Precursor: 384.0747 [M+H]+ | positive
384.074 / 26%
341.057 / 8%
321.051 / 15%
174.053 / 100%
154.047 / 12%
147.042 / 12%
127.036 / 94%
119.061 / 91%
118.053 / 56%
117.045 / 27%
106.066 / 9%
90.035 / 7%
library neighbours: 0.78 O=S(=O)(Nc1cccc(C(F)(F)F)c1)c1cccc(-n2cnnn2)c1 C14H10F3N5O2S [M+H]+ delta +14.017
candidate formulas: C10H15F6N5S2 (+0.3 ppm), C15H12F3N5O2S (+2.7 ppm), C11H12F3N5O7 (-3.8 ppm), C20H9N5O4 (+5.1 ppm), C12H14Cl2F3N7 (+9.0 ppm); 167 CHNOPSFCl formulas within 10 ppm
formula: C15H12F3N5O2S
smiles: Cc1ccc(NS(=O)(=O)c2cccc(-n3cnnn3)c2)cc1C(F)(F)F
name: N-[4-methyl-3-(trifluoromethyl)phenyl]-3-(1H-1,2,3,4-tetrazol-1-yl)benzene-1-sulfonamide
instrument: Bruker timsTOF Pro 2
collision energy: 20/40/60 eV combined
ccs: 180.5
